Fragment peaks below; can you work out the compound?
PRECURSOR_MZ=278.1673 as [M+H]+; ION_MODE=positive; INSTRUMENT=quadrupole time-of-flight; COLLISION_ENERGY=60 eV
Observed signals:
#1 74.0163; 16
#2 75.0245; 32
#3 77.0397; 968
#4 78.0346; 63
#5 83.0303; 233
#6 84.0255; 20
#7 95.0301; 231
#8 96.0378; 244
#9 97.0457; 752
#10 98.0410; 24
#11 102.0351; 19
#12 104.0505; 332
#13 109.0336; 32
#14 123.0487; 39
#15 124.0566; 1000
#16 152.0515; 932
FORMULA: C15H20FN3O
NAME: 4-[(4aS,7aS)-octahydro-1H-pyrrolo[3,4-b]pyridine-1-carbonyl]-2-fluoro-N-methylaniline
SMILES: CNc1ccc(C(=O)N2CCCC3CNCC32)cc1F
